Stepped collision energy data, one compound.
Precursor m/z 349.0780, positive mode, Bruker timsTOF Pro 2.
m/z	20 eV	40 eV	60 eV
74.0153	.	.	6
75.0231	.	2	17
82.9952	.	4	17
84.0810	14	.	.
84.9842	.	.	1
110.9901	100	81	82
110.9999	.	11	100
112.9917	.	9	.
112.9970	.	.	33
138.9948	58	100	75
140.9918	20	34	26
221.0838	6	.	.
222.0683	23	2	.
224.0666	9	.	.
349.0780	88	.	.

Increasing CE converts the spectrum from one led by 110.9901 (C5H3OS+) to one led by 110.9999 (C6H4Cl+).
Which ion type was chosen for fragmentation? [M+H]+. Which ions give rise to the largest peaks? 222.0683 C12H13ClNO+, 138.9948 C7H4ClO+, 110.9999 C6H4Cl+, 110.9901 C5H3OS+, 84.0810 C5H10N+, 82.9952 C4H3S+, 75.0231 C6H3+. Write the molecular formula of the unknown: C17H17ClN2O2S. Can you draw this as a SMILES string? O=C(NC1CCN(C(=O)c2ccccc2Cl)CC1)c1ccsc1. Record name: N-[1-(2-chlorobenzoyl)piperidin-4-yl]thiophene-3-carboxamide.
